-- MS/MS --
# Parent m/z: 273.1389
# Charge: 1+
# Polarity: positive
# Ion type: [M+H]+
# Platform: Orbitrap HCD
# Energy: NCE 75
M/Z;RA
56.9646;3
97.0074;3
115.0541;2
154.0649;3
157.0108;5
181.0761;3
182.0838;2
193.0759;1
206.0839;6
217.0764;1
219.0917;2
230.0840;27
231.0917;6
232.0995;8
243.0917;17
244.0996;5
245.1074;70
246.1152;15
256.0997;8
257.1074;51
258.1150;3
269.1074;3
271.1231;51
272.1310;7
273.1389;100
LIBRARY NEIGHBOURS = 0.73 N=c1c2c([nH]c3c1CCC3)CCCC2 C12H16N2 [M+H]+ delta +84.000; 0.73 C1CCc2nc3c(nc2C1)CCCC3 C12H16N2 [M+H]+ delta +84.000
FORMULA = C19H16N2
FRAGMENTS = 257.1074 C18H13N2+; 246.1152 C17H14N2+; 245.1074 C17H13N2+; 243.0917 C17H11N2+; 230.0840 C16H10N2+
NEUTRAL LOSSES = C2H4 (ethylene) to 245.1074
CLASS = Organoheterocyclic compounds > Indoles and derivatives
NP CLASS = Alkaloids / Tryptophan alkaloids / Carboline alkaloids
SMILES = c1ccc2c3ccn4cc5c(cc4c-3nc2c1)CCCC5
NAME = Sempervirene
